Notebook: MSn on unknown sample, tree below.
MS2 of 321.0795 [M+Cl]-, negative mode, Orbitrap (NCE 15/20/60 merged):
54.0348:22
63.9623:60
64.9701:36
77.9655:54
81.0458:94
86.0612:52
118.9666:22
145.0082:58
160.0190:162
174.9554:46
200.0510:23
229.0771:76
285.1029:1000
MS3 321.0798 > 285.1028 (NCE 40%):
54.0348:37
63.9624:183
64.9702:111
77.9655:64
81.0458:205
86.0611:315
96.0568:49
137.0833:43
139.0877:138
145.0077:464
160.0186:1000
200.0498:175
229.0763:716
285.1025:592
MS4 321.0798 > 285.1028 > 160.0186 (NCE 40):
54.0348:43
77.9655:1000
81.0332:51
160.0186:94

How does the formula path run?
C11H18ClN4O3S- -(ClH)-> C11H17N4O3S- -(C7H11NO)-> C4H6N3O2S-
Molecular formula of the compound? C11H18N4O3S
Give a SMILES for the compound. CCC(=O)N1CCC(NS(=O)(=O)c2ccnn2C)C1
